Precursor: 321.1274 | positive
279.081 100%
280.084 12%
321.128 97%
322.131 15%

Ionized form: [M+H]+
Give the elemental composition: C16H20N2O3S
Losses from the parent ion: C3H6 (propene) to 279.081
Moieties: ester, thiophene, pyrimidine
Compound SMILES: Cc1c(C(=O)OC(C)C)sc2nc3n(c(=O)c12)CCCCC3
Which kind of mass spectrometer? Bruker timsTOF Pro 2
CE: 20 eV
CCS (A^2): 178.0
